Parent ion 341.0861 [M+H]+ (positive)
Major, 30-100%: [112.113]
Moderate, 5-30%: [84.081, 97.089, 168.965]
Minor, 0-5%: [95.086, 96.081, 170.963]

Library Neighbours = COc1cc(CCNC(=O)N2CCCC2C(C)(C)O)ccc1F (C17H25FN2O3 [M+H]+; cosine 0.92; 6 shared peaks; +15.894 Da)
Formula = C15H21BrN2O2
Precursor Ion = C15H22BrN2O2+
Rdbe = 6
Groups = alcohol; urea; benzene ring; pyrrolidine; aryl bromide
Smiles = CC(C)(O)C1CCCN1C(=O)NCc1ccc(Br)cc1
Name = N-[(4-bromophenyl)methyl]-2-(2-hydroxypropan-2-yl)pyrrolidine-1-carboxamide
Instrument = Bruker timsTOF Pro 2
Collision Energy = 40 eV
Ccs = 176.2
